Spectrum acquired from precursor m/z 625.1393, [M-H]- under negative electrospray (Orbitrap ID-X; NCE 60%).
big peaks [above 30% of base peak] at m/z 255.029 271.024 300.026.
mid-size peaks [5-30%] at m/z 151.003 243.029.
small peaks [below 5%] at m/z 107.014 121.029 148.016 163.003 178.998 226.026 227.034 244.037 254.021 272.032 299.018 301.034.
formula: C27H30O17
precursor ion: C27H29O17-
fragments: 300.026 C15H8O7-; 271.024 C14H7O6-; 255.029 C14H7O5-
smiles: O=c1c(OC2OC(CO)C(O)C(O)C2OC2OC(CO)C(O)C(O)C2O)c(-c2ccc(O)c(O)c2)oc2cc(O)cc(O)c12
name: Baimaside
